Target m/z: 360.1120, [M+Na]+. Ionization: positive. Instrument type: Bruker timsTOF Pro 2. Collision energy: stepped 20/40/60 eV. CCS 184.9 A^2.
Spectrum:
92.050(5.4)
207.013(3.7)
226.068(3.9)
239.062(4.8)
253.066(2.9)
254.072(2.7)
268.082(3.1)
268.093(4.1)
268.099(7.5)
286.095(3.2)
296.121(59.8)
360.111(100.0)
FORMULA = C16H17F2N3O3
SMILES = C(=O)(c1cc(OC)n(C)n1)N1CC(O)CC1c1cc(F)ccc1F
